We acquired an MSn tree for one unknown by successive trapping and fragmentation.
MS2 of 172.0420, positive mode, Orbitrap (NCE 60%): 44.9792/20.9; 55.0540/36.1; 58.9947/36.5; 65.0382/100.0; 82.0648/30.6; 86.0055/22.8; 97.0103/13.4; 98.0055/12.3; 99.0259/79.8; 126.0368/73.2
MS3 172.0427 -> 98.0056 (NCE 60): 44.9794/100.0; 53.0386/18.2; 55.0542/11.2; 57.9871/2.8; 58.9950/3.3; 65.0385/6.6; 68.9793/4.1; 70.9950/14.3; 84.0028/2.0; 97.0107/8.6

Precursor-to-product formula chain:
C7H10NO2S+ -(C3H6O2)-> C4H4NS+
Question: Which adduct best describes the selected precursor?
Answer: [M+H]+
Question: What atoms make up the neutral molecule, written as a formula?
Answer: C7H9NO2S
Question: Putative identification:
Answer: 5-Isopropylthiazole-4-carboxylic acid
Question: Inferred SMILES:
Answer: C(C)(C)c1scnc1C(=O)O
